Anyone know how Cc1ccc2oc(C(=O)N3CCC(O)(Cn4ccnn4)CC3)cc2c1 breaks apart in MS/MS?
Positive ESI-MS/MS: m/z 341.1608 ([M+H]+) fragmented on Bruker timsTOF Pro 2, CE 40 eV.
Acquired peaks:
# INTERMEDIATE
103.0550, 130.0660, 188.0262
# DOMINANT
159.0445
